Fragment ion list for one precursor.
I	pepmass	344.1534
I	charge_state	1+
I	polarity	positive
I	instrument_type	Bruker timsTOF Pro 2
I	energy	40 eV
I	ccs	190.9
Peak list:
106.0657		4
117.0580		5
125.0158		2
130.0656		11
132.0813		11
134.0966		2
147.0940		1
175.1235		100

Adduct [M+H]+ -> M = 344.1534 - 1.0073 = 343.1461 Da
At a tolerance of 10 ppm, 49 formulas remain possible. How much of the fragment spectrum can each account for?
C14H19F2N5O3 +1.5 ppm, 100%
C19H22ClN3O +2.9 ppm, 100%
C18H22N3O2P +3.4 ppm, 100%
Coverage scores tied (C19H22ClN3O, C14H19F2N5O3); formula set to C19H22ClN3O (+2.9 ppm, RDBE 10).
Going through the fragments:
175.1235 C11H15N2+, loss of C8H8ClNO
132.0813 C9H10N+, loss of C10H13ClN2O
130.0656 C9H8N+, loss of C10H15ClN2O
117.0580 C8H7N+, loss of C11H16ClN2O
106.0657 C7H8N+, loss of C12H15ClN2O
Fragment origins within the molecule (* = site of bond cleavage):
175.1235 *C(C)N1CCC(c2cccnc2)C1
132.0813 *CCC(C*)c1cccnc1
130.0656 *CCC(C*)c1cccnc1
In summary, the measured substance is CC(C(=O)NCc1ccc(Cl)cc1)N1CCC(c2cccnc2)C1, of composition C19H22ClN3O.
